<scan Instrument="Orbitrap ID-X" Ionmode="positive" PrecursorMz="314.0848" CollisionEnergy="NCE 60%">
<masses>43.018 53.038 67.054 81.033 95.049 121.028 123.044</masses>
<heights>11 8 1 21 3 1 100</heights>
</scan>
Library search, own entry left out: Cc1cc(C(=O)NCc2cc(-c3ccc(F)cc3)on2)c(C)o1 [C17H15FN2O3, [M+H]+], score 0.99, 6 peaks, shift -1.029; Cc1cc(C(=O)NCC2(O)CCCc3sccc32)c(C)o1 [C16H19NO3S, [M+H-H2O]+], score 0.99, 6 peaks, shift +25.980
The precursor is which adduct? [M+H-H2O]+
Formula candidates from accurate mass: C17H17NO4S (+0.8 ppm), C11H23Cl2N3O2S (-2.2 ppm), C9H21N3O6S2 (+2.8 ppm), C9H17Cl2F2N7 (-2.9 ppm); 33 CHNOPSFCl formulas within 5 ppm
Best-fit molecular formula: C17H17NO4S
Calculated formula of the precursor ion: C17H16NO3S+
Annotated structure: Cc1cc(C(=O)NCC(O)(c2ccoc2)c2cccs2)c(C)o1
